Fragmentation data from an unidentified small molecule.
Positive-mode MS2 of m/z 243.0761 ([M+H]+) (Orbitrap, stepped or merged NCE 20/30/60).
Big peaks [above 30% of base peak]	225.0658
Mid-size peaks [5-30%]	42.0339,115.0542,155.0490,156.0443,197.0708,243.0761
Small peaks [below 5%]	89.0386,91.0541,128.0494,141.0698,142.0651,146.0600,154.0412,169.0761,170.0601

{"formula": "C13H10N2O3", "smiles": "Cn1cc(C(=O)O)c(-c2coc3ccccc23)n1", "name": "3-(1-benzofuran-3-yl)-1-methyl-1H-pyrazole-4-carboxylic acid"}
